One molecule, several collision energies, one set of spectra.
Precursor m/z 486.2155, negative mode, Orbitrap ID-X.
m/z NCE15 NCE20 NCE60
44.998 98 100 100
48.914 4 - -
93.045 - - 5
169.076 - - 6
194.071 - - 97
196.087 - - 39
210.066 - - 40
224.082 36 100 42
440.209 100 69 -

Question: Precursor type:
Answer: [M+HCOO]-
Question: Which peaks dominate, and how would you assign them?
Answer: 440.209 C26H26N5O2-, 224.082 C13H10N3O-, 210.066 C12H8N3O-
Question: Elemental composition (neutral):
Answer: C26H27N5O2
Question: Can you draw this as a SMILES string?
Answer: O=C(Cn1c(=O)n(-c2ccccc2)c2ncccc21)NC1CCN(Cc2ccccc2)CC1
Question: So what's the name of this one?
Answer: N-(1-BENZYLPIPERIDIN-4-YL)-2-{2-OXO-3-PHENYL-1H,2H,3H-IMIDAZO[4,5-B]PYRIDIN-1-YL}ACETAMIDE
